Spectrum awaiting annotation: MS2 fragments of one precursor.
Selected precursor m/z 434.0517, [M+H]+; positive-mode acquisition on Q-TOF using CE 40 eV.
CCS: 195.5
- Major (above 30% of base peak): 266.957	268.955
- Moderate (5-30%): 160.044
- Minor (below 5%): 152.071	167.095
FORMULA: C19H17BrFN3O3
SMILES: COc1cc(C)c(NC(=O)c2nn(-c3ccccc3F)cc2Br)cc1OC
